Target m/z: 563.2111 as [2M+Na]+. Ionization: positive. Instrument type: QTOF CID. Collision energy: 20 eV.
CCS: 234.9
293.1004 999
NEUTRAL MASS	270.1117
FORMULA	C14H14N4O2
